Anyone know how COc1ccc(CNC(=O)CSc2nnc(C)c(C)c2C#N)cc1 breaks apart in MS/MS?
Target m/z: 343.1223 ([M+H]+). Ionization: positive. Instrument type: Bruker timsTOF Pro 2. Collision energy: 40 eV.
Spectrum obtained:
206.0384 15 C9H8N3OS+
178.0423 36 C8H8N3S+
134.0714 11 C7H8N3+
123.0566 7
121.0654 100 C8H9O+
78.0426 2
